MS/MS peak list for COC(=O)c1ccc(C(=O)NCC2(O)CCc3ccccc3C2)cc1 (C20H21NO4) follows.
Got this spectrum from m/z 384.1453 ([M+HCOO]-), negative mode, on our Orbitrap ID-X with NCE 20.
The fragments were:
strong (>30%): 320.1282 338.1389
medium (5-30%): 44.9977
